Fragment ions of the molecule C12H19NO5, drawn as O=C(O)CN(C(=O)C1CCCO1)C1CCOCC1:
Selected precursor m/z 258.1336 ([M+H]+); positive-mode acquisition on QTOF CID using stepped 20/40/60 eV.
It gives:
BIG PEAKS [> 30 %] at m/z 71.0497 [C4H7O+], 160.0971 [C7H14NO3+], 174.0765 [C7H12NO4+].
MID-SIZE PEAKS [5–30 %] at m/z 76.0399 [C2H6NO2+], 85.0654 [C5H9O+], 88.0399 [C3H6NO2+], 128.0708 [C6H10NO2+], 146.0819 [C6H12NO3+], 156.0655 [C7H10NO3+], 258.1343 [C12H20NO5+].
SMALL PEAKS [≤ 5 %] at m/z 67.0551 [C5H7+].
CCS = 155.3
